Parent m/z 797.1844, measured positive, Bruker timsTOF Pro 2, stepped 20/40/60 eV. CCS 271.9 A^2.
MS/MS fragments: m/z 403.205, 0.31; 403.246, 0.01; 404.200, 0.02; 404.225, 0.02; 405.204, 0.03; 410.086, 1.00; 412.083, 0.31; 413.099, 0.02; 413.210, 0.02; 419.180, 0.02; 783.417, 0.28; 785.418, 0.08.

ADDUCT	[2M+Na]+
FORMULA	C17H17ClF3N3O2
